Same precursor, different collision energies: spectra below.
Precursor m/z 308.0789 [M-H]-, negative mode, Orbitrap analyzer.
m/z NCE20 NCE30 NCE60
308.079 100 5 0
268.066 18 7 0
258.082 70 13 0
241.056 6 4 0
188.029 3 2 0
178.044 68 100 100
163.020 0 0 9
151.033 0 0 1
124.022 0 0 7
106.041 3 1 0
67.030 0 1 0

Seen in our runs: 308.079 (C13H12F2N5S-) tops the low-energy scan, 178.044 (C8H8N3S-) tops the high-energy scan.
1. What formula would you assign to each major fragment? 268.066 C13H10N5S-, 258.082 C12H12N5S-, 178.044 C8H8N3S-
2. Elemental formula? C13H13F2N5S
3. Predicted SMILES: Cc1sc2ncnc(NCc3nccn3C(F)F)c2c1C
